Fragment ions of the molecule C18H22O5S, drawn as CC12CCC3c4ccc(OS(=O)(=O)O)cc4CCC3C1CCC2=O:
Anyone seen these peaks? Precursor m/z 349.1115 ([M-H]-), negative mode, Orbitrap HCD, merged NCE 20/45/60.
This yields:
79.957 17
80.965 5
145.065 5
269.153 79
349.109 100
